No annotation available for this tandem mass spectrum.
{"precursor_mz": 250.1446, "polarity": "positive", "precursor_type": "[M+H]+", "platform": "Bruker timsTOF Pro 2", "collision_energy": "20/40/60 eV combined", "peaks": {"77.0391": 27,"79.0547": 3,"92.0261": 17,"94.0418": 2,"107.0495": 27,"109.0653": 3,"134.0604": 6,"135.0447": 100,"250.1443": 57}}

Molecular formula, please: C14H19NO3
Translate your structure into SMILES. COc1cccc(C(=O)NC2COCC2(C)C)c1
